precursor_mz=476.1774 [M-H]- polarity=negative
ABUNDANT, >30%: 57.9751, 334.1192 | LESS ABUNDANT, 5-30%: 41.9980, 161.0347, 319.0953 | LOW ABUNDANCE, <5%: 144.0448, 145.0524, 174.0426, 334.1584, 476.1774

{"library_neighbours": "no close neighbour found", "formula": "C25H27N5O3S", "fragments": "334.1192 C19H16N3O3-; 319.0953 C18H13N3O3-; 41.9980 CNO-", "smiles": "COc1ccc2[nH]cc(CCNC(=O)c3cccc(NC(=O)c4nnc(CC(C)C)s4)c3)c2c1", "name": "N-(3-{[2-(5-METHOXY-1H-INDOL-3-YL)ETHYL]CARBAMOYL}PHENYL)-5-(2-METHYLPROPYL)-1,3,4-THIADIAZOLE-2-CARBOXAMIDE", "instrument": "Orbitrap ID-X", "collision_energy": "stepped or merged NCE 15/20/30/60"}
